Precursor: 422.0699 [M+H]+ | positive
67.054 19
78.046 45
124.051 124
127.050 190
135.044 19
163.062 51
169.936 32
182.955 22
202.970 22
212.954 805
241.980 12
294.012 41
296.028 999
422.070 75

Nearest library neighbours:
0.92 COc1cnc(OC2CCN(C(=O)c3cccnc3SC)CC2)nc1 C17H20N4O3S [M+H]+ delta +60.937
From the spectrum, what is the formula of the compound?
C18H20BrN3O4
Compound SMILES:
COc1cnc(OC2CCN(C(=O)c3cc(OC)ccc3Br)CC2)nc1
Instrument:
Orbitrap ID-X
Which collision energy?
NCE 15/20/60 merged
